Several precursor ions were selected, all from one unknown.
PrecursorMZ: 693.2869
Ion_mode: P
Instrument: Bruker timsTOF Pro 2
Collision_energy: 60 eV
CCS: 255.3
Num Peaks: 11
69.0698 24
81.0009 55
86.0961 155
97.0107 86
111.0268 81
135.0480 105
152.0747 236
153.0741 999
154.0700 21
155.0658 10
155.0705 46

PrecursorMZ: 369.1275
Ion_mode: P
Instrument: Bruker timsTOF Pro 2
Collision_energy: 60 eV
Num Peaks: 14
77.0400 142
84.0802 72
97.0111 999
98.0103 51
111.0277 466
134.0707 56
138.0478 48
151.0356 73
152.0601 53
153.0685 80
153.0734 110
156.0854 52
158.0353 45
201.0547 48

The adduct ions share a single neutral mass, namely 346.1398 from 693.2869 as [2M+H]+, 346.1383 from 369.1275 as [M+Na]+.
{"formula": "C15H26N2O3S2", "fragments": "from the [2M+H]+ precursor, 153.0741 C9H13S+; 152.0747 C5H14NO2S+; 135.0480 C5H11O2S+; 97.0107 C5H5S+; 86.0961 C5H12N+", "smiles": "CC(CCS(C)(=O)=O)NC(=O)NC(c1cccs1)C(C)(C)C", "name": "1-[2,2-dimethyl-1-(thiophen-2-yl)propyl]-3-(4-methanesulfonylbutan-2-yl)urea"}
